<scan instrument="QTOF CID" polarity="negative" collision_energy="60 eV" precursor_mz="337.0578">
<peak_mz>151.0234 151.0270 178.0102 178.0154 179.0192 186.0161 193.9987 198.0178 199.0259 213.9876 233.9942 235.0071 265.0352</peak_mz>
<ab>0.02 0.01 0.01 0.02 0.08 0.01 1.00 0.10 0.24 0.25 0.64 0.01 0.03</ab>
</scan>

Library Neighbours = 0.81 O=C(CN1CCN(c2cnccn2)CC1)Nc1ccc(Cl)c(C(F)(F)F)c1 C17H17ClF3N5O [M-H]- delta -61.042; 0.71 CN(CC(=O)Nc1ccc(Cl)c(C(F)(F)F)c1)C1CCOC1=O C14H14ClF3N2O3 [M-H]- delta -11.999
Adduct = [M-H]-
Formula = C13H14ClF3N2O3
Fragments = 233.9942 C9H4ClF3NO-; 213.9876 C9H3ClF2NO-; 193.9987 C7H4ClF3N-
Smiles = CC(C(=O)O)N(C)CC(=O)Nc1ccc(Cl)c(C(F)(F)F)c1
